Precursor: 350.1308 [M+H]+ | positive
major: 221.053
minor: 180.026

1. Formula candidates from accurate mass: C17H17F2N3O3 (-0.8 ppm), C12H23N5O3S2 (-2.0 ppm), C11H23Cl2F2N5O (-3.6 ppm), C11H20ClN7O4 (-8.6 ppm); 81 CHNOPSFCl formulas within 10 ppm
2. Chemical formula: C17H17F2N3O3
3. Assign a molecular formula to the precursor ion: C17H18F2N3O3+
4. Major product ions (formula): 221.053 C11H7F2N2O+
5. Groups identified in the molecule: carboxylic acid; amide; benzene ring; piperidine; pyrazole; aryl fluoride
6. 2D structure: Cn1cc(C(=O)N2CCC(C(=O)O)CC2)c(-c2ccc(F)cc2F)n1
7. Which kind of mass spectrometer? Bruker timsTOF Pro 2
8. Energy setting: 40 eV
9. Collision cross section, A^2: 176.8
